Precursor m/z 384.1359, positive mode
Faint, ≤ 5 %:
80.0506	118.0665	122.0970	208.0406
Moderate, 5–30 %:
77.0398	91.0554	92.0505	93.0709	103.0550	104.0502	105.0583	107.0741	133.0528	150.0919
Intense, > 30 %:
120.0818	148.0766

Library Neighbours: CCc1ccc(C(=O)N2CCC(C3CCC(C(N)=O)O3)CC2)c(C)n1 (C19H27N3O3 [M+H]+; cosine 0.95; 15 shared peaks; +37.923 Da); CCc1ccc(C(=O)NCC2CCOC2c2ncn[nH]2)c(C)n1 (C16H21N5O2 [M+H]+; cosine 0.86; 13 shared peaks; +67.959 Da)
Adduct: [M+H]+
Neutral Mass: 383.1279
Formula: C18H20F3N3OS
Smiles: CCc1ccc(C(=O)N2CCCC(c3nc(C(F)(F)F)cs3)C2)c(C)n1
Instrument: Bruker timsTOF Pro 2
Collision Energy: 60 eV
Ccs: 179.5
